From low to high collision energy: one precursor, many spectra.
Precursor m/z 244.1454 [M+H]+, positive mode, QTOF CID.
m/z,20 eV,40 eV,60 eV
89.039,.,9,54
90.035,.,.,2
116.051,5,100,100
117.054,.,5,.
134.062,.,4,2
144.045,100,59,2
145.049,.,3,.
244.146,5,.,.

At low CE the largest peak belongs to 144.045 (C9H6NO+); by high CE, 116.051 (C8H6N+) is largest.
{"fragments": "144.045 C9H6NO+, 116.051 C8H6N+", "formula": "C14H17N3O", "smiles": "C1CNC(C)CN1C(=O)c1cccc2cc[nH]c12"}
